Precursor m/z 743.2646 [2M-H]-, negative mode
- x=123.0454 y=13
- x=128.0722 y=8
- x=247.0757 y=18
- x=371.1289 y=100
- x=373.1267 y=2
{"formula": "C16H24N2O6S", "fragments": "247.0757 C9H15N2O4S-; 128.0722 C6H10NO2-; 123.0454 C7H7O2-", "name": "1-{[2-(3-methoxyphenoxy)propyl]sulfamoyl}piperidine-4-carboxylic acid", "smiles": "COc1cccc(OC(C)CNS(=O)(=O)N2CCC(C(=O)O)CC2)c1", "instrument": "Bruker timsTOF Pro 2", "collision_energy": "20/40/60 eV combined", "ccs": "259.6"}
